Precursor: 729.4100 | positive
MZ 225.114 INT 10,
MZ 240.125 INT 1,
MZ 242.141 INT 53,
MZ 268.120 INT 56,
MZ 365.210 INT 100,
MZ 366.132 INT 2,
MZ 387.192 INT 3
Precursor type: [2M+H]+. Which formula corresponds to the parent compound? C20H24N6O. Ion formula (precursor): C40H49N12O2+. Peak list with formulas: 365.210 C20H25N6O+, 268.120 C14H14N5O+, 242.141 C13H16N5+, 225.114 C13H13N4+. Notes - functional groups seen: urea; piperidine; pyrimidine. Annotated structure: O=C(NC1CC=CCC1)N1CCC(c2nccc(-c3cncnc3)n2)CC1. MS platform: Bruker timsTOF Pro 2. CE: 20/40/60 eV combined. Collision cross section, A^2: 266.7.
